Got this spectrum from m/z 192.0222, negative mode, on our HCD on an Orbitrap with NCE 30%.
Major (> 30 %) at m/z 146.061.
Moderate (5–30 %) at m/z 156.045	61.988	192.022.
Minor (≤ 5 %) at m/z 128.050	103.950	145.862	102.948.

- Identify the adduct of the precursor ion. [M-H]-
- exact_mass_neutral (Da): 193.0294
- What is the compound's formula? C10H8ClNO
- Assigned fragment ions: 156.045 C10H6NO-
- Which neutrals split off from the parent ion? ClH (hydrogen chloride) to 156.045
- Equivalents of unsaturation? 7
- Ontology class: Indoles and derivatives / Indoles
- Structure, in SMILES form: ClCC(=O)c1c[nH]c2ccccc12
